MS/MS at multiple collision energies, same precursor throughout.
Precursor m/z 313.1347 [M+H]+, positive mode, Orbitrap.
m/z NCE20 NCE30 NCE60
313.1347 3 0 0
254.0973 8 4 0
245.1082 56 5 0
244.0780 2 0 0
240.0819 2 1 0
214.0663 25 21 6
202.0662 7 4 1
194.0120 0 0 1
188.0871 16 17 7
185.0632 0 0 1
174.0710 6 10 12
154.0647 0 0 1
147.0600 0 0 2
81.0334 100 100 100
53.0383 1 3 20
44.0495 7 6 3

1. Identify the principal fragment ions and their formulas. 245.1082 C14H14FN2O+; 214.0663 C13H9FNO+; 174.0710 C11H9FN+; 81.0334 C5H5O+; 53.0383 C4H5+
2. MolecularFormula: C18H17FN2O2
3. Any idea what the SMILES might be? CN(Cc1ccco1)C(=O)Cc1cccn1-c1ccc(F)cc1
4. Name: 2-[1-(4-FLUOROPHENYL)-1H-PYRROL-2-YL]-N-[(FURAN-2-YL)METHYL]-N-METHYLACETAMIDE
